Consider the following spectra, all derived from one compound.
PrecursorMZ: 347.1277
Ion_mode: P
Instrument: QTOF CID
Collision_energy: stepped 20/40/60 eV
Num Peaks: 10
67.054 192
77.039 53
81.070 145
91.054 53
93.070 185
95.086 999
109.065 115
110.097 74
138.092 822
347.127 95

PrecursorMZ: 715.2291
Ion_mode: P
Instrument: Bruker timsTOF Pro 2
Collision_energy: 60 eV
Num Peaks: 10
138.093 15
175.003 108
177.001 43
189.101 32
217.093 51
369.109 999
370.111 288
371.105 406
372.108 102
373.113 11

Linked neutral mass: 346.1204 from 347.1277 as [M+H]+, 346.1199 from 715.2291 as [2M+Na]+
Which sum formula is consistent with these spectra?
C17H19ClN4O2
Can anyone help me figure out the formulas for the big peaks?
from the [2M+Na]+ precursor, 369.109 C17H19ClN4NaO2+; 189.101 C9H14N2NaO+
Molecular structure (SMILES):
c1(CNC(=O)N2CCC3(CCC3)C2)nc(-c2cccc(Cl)c2)no1
Identify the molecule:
N-{[3-(3-chlorophenyl)-1,2,4-oxadiazol-5-yl]methyl}-6-azaspiro[3.4]octane-6-carboxamide
